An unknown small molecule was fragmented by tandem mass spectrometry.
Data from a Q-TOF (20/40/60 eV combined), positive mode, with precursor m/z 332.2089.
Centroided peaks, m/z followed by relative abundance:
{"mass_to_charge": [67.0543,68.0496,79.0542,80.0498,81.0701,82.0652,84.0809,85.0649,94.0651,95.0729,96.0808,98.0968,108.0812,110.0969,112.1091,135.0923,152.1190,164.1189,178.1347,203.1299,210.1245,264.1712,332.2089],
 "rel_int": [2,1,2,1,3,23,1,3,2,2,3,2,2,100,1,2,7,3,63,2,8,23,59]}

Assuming [M+H]+, what neutral mass results? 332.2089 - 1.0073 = 331.2016 Da.
Taking C17H25N5O2 from the 17 candidates at 10 ppm (+2.4 ppm error, RDBE 8).
What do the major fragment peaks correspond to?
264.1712 C14H22N3O2+, loss of C3H4N2
210.1245 C10H16N3O2+, loss of C7H10N2
178.1347 C10H16N3+, loss of C7H10N2O2
152.1190 C8H14N3+, loss of C9H12N2O2
110.0969 C7H12N+, loss of C10H14N4O2
85.0649 C5H9O+, loss of C12H17N5O
82.0652 C5H8N+, loss of C12H18N4O2
Suggested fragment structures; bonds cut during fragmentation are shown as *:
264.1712 *CC1CCCCN1Cc1noc(C2CCOCC2)n1
210.1245 *CCN(*)Cc1noc(C2CCOCC2)n1
178.1347 *CN1CCCCC1Cn1cccn1
110.0969 *CC1CCCCN1C*
Result: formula C17H25N5O2, SMILES c1cnn(CC2CCCCN2Cc2noc(C3CCOCC3)n2)c1
